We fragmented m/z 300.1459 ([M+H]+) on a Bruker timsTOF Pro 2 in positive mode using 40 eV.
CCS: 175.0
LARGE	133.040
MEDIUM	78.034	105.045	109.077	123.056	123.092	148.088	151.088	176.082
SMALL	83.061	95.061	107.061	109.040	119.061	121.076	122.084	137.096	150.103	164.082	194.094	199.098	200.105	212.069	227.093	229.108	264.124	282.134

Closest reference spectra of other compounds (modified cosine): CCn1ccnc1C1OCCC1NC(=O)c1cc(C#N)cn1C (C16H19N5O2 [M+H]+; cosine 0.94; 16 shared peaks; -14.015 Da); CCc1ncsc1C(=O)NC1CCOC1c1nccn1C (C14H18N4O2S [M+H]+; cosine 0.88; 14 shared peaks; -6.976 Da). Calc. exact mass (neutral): 299.1382. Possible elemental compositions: C15H17N5O2 (+1.3 ppm), C12H18FN5O3 (-2.5 ppm), C14H22ClN3O2 (-4.8 ppm); 25 CHNOPSFCl formulas within 10 ppm. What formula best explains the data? C15H17N5O2. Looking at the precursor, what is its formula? C15H18N5O2+. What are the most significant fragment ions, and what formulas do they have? 151.088 C8H11N2O+, 133.040 C7H5N2O+, 123.092 C7H11N2+. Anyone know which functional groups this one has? amide, nitrile, imidazole. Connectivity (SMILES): Cn1cc(C#N)cc1C(=O)NC1CCOC1c1nccn1C. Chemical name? 4-cyano-1-methyl-N-[(2S,3S)-2-(1-methyl-1H-imidazol-2-yl)oxolan-3-yl]-1H-pyrrole-2-carboxamide.
